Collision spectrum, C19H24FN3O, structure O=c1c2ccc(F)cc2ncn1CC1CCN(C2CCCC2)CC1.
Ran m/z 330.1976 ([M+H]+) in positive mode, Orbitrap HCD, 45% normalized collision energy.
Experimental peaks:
69.070 | 8 <C5H9+>; 98.096 | 100 <C6H12N+>; 166.159 | 35 <C11H20N+>; 262.135 | 5 <C14H17FN3O+>; 330.198 | 15 <C19H25FN3O+>
